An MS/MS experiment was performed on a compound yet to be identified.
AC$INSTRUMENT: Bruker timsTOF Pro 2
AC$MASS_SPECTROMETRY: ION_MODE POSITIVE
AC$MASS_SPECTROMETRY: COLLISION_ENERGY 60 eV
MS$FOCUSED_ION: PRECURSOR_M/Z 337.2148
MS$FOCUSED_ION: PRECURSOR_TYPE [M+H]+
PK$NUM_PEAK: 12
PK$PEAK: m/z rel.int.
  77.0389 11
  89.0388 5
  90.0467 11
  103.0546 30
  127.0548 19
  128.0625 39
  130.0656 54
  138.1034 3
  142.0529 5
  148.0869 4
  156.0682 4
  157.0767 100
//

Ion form [M+H]+; neutral M computed as 337.2148 - 1.0073 = 336.2075.
Note: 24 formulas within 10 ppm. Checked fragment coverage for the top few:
C16H25FN6O +0.4 ppm, 100%
C19H24N6 +3.8 ppm, 100%
C16H28N6S -6.2 ppm, 100%
Equal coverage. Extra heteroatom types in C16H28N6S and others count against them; C19H24N6 stands (+3.8 ppm, RDBE 11).
Main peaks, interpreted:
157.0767 C10H9N2+, loss of C9H16N4
130.0656 C9H8N+, loss of C10H17N5
128.0625 C10H8+, loss of C9H17N6
127.0548 C10H7+, loss of C9H18N6
103.0546 C8H7+, loss of C11H18N6
Answer: C19H24N6, CC(C)c1nc2n(n1)CC(NCc1ccc(-n3cccn3)cc1)CC2
